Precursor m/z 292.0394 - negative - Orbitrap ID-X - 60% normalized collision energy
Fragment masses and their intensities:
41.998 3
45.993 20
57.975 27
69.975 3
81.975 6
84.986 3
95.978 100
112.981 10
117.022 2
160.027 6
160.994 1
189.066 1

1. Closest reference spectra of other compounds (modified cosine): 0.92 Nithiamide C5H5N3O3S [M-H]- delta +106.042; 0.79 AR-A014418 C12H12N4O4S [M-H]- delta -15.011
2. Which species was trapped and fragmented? [M-H]-
3. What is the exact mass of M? 293.0470
4. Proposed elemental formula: C12H11N3O4S
5. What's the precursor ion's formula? C12H10N3O4S-
6. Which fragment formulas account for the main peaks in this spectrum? 112.981 C3HN2OS-; 95.978 C3N2S-; 81.975 C3NS-; 45.993 NO2-; 41.998 CNO-
7. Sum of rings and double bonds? 9
8. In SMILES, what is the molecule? c1(C(=O)Nc2ncc([N+](=O)[O-])s2)ccc(OCC)cc1
